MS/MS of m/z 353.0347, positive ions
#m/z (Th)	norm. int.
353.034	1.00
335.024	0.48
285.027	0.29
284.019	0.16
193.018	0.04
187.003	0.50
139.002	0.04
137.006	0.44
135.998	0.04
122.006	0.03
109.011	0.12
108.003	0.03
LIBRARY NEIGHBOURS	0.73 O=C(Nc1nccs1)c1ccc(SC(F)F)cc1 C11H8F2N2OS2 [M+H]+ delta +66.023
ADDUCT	[M+H]+
NEUTRAL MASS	352.0264
FORMULA	C14H10F2N4OS2
PRECURSOR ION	C14H11F2N4OS2+
GROUPS	amide; thioether; benzene ring; thiophene
SMILES	O=C(Nc1nnc(-c2cccs2)[nH]1)c1ccc(SC(F)F)cc1
INSTRUMENT	Bruker timsTOF Pro 2
COLLISION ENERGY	20/40/60 eV combined
CCS	181.9
